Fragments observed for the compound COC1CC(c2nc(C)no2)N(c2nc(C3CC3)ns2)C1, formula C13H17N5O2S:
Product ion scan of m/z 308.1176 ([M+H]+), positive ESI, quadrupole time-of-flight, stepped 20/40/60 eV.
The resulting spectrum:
peak 89.0061 3.3
peak 98.0067 4.6
peak 100.0224 2.6
peak 125.0178 12.3
peak 192.0601 27.1
peak 224.0864 49.3
peak 308.1183 100.0
CCS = 168.9
